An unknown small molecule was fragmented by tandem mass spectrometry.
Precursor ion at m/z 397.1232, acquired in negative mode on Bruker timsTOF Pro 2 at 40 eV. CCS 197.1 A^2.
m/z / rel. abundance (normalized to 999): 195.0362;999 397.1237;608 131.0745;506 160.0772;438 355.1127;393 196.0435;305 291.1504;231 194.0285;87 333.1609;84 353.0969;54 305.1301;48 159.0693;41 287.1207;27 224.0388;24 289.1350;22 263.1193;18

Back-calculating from [M-H]-, 397.1232 + 1.0073 yields a neutral mass of 398.1305 Da.
Got 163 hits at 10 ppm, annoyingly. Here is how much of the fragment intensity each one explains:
C13H24ClFN6O3S +0.4 ppm, 100%
C21H22N2O4S +1.1 ppm, 100%
C11H20F2N8O4S +2.1 ppm, 100%
Parsimony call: C21H22N2O4S (+1.1 ppm, RDBE 12) beats C11H20F2N8O4S, which covers the fragments equally but needs more heteroatom kinds.
Peak-by-peak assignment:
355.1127 C19H19N2O3S-, loss of ketene (C2H2O)
353.0969 C19H17N2O3S-, loss of C2H4O
196.0435 C9H10NO2S-, loss of C12H11NO2
195.0362 C9H9NO2S-, loss of C12H12NO2
194.0285 C9H8NO2S-, loss of C12H13NO2
160.0772 C10H10NO-, loss of C11H11NO3S
159.0693 C10H9NO-, loss of C11H12NO3S
131.0745 C9H9N-, loss of C12H12NO4S
The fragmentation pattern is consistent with CC(=O)N1CCCc2ccc(S(=O)(=O)Nc3ccc4oc(C)c(C)c4c3)cc21, formula C21H22N2O4S.
